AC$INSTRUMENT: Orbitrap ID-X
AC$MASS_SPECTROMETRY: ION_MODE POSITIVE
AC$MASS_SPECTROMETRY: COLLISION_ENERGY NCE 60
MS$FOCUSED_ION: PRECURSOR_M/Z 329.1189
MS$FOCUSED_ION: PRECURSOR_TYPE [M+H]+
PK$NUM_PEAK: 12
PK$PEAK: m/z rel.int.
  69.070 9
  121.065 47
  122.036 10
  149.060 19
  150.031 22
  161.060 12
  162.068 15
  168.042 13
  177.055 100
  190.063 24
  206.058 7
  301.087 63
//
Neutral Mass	328.1111
Formula	C19H17FO4
Neutral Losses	C2H4 (ethylene) to 301.087
Groups	benzene ring, aryl fluoride
Smiles	CCOc1ccc2c(=O)c(Oc3ccc(F)cc3)c(C)oc2c1C
